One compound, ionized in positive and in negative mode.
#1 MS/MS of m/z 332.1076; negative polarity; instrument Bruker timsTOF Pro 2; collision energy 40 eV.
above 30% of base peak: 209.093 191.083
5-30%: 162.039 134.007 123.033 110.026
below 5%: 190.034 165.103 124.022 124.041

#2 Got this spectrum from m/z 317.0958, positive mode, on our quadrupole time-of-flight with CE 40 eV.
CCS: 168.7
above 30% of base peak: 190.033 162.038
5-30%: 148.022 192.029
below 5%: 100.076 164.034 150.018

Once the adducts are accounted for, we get 333.1149 from 332.1076 as [M-H]-, 333.1151 from 317.0958 as [M+H-NH3]+.
Identify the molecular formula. C16H19N3O3S. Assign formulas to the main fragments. from the [M+H-NH3]+ precursor, 190.033 C10H8NOS+, 162.038 C9H8NS+, 148.022 C8H6NS+, 100.076 C5H10NO+. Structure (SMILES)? CC(C)(CNC(=O)C12CCC(=O)N1c1ccccc1S2)C(N)=O.
